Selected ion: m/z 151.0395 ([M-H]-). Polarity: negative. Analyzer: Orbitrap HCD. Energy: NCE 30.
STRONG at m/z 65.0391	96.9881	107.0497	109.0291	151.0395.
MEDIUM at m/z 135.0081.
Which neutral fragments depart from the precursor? CO2 (carbon dioxide) to 107.0497. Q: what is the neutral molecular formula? C8H8O3. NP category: Shikimates and Phenylpropanoids > Phenylpropanoids (C6-C3) > Cinnamic acids and derivatives. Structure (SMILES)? O=C(O)C(O)c1ccccc1. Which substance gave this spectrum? mandelic acid. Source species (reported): Pisolithus tinctorius, Pisolithus arhizus, Prunus zippeliana, Prunus persica, among others.
